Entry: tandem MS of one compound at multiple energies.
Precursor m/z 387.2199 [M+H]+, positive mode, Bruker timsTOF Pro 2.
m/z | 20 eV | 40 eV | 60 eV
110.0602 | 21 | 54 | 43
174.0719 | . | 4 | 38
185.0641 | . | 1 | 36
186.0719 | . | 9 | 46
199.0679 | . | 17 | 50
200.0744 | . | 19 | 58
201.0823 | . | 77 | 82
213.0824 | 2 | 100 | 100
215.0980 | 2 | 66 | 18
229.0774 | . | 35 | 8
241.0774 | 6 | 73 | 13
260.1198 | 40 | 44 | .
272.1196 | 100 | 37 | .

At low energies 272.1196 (C15H15FN3O+) dominates the spectrum; 213.0824 (C13H10FN2+) does so at high energies.
FRAGMENTS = 272.1196 C15H15FN3O+; 260.1198 C14H15FN3O+; 241.0774 C14H10FN2O+; 229.0774 C13H10FN2O+; 215.0980 C13H12FN2+; 213.0824 C13H10FN2+; 201.0823 C12H10FN2+; 200.0744 C12H9FN2+
FORMULA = C21H27FN4O2
SMILES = CC(C)CCC(=O)NCC1CC(=O)N(C)C1c1cnn(-c2ccc(F)cc2)c1
NAME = N-{[(2R,3S)-2-[1-(4-fluorophenyl)-1H-pyrazol-4-yl]-1-methyl-5-oxopyrrolidin-3-yl]methyl}-4-methylpentanamide
